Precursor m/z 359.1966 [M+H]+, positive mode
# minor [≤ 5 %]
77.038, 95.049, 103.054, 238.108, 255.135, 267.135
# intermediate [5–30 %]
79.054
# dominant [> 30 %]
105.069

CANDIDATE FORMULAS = C13H32ClN4O3P (-2.0 ppm), C21H22N6 (-3.5 ppm), C18H31O5P (-4.4 ppm), C13H23FN8O3 (+4.5 ppm); 28 CHNOPSFCl formulas within 5 ppm
FORMULA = C21H22N6
FRAGMENTS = 105.069 C8H9+, 103.054 C8H7+, 79.054 C6H7+
SMILES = c1cc(CNc2nc(Nc3ccc(C)cc3)c3cnn(C)c3n2)ccc1C
INSTRUMENT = Orbitrap ID-X
COLLISION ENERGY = NCE 60%
